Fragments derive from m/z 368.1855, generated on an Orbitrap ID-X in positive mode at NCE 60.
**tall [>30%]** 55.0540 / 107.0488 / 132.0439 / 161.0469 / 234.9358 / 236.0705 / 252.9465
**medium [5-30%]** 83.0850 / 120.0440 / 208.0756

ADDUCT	[M+H]+
FORMULA	C22H25NO4
GROUPS	ester; amide; methoxy; benzene ring
SMILES	COC(=O)c1ccccc1NC(=O)COc1ccc(C2CCCCC2)cc1
